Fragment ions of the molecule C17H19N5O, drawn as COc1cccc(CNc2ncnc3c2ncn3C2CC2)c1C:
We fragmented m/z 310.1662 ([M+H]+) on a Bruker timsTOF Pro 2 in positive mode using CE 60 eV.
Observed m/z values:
BIG PEAKS (above 30% of base peak) | 77.039 [C6H5+]	79.055 [C6H7+]	103.055 [C8H7+]	105.070 [C8H9+]
MID-SIZE PEAKS (5-30%) | 91.055 [C7H7+]
SMALL PEAKS (below 5%) | 120.057	135.081 [C9H11O+]	148.062 [C6H6N5+]
CCS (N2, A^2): 173.6
